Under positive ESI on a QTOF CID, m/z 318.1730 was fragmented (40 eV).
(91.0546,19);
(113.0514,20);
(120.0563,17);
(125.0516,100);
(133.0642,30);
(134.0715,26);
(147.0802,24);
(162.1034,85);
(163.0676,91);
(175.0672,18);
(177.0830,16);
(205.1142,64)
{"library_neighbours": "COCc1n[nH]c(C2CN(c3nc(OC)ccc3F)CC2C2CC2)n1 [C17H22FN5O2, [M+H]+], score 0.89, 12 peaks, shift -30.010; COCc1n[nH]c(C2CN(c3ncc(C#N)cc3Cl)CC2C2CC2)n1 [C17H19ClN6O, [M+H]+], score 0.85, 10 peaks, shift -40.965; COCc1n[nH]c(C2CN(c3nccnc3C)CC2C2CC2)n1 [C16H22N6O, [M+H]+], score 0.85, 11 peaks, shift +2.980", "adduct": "[M+H]+", "formula": "C16H20FN5O", "smiles": "COCc1n[nH]c(C2CN(c3ncccc3F)CC2C2CC2)n1"}
